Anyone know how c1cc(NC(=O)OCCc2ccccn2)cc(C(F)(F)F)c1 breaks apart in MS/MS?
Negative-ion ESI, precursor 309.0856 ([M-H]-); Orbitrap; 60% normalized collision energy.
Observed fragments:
strong (>30%): 160.0367
medium (5-30%): 92.0498 120.0245
